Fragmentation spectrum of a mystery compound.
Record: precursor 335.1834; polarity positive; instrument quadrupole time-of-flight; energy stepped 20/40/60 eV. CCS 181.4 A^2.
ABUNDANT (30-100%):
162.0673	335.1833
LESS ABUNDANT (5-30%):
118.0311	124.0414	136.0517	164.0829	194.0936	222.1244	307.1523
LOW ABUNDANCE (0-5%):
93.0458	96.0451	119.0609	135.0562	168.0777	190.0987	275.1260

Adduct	[M+H]+
Formula	C15H22N6O3
Smiles	CCOc1cc(N2CC(OC)CC2c2n[nH]c(=O)n2CC)ncn1
